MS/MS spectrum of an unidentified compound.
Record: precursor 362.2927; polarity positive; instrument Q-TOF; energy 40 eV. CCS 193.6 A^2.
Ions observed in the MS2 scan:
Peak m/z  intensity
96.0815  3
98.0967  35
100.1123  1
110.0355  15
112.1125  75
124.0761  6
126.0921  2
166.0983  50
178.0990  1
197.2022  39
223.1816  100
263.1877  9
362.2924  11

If [M+H]+ is correct, the neutral compound is 362.2927 - 1.0073 = 361.2854 Da.
For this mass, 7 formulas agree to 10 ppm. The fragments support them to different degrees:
C17H36FN5O2 +0.3 ppm, 46%
C18H40N3O2P -1.1 ppm, 46%
C20H35N5O +3.5 ppm, 100%
C17H39N5OS -5.8 ppm, 46%
Scoring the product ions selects C20H35N5O (mass error +3.5 ppm, RDBE 6).
The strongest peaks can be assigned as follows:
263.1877 C14H23N4O+, loss of C6H13N
223.1816 C13H23N2O+, loss of C7H13N3
197.2022 C12H25N2+, loss of C8H11N3O
166.0983 C8H12N3O+, loss of C12H24N2
112.1125 C7H14N+, loss of C13H22N4O
110.0355 C4H4N3O+, loss of C16H32N2
98.0967 C6H12N+, loss of C14H24N4O
All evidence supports C20H35N5O with the connectivity CC(C)Cn1cc(NC(=O)N2CCCC(CN3CCC(C)CC3)C2)cn1.
